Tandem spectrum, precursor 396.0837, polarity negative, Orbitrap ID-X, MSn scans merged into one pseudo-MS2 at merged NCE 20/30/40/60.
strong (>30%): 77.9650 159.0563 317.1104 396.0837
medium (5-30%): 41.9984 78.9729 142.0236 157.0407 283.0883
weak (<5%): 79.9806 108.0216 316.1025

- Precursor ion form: [M-H]-
- What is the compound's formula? C17H17F2N3O4S
- What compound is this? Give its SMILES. COc1ccc(C(F)(F)C(=O)Nc2ccc3c(c2)N(S(N)(=O)=O)CC3)cc1
